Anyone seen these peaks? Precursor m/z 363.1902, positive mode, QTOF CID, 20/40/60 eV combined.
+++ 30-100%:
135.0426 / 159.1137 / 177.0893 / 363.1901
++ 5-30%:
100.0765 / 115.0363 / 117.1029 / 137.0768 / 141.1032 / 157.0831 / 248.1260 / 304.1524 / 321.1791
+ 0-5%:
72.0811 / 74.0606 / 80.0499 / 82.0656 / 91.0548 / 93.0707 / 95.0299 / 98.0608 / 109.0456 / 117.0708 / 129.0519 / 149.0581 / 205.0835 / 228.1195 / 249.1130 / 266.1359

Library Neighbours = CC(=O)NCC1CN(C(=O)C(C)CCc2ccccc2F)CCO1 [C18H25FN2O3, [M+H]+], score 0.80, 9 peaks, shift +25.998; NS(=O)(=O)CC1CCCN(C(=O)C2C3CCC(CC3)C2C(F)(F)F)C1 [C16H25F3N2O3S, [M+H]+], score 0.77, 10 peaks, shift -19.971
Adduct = [M+H]+
Neutral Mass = 362.1817
Formula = C17H25F3N2O3
Fragments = 321.1791 C15H24F3N2O2+, 177.0893 C9H12F3+, 159.1137 C7H15N2O2+, 135.0426 C6H6F3+, 100.0765 C5H10NO+
Neutral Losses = C2H2O (ketene) to 321.1791
Smiles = CC(=O)NCC1CN(C(=O)C2C3CCC(CC3)C2C(F)(F)F)CCO1
Name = rac-N-({4-[(2R,3R)-3-(trifluoromethyl)bicyclo[2.2.2]octane-2-carbonyl]morpholin-2-yl}methyl)acetamide
